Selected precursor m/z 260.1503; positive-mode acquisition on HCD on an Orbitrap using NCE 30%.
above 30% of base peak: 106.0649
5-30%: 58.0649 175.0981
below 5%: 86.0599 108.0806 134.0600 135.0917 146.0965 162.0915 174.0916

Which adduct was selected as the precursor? [M+H]+. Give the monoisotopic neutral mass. 259.1433. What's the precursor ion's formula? C13H18N5O+. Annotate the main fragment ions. 175.0981 C9H11N4+; 174.0916 C11H12NO+; 106.0649 C7H8N+; 58.0649 C3H8N+. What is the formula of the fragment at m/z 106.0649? C7H8N+. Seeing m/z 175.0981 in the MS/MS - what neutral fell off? C4H7NO. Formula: C13H17N5O. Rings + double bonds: 8. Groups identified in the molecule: amide; primary amine; benzene ring. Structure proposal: CC(CN)C(=O)Nc1cccc(Cn2cncn2)c1.
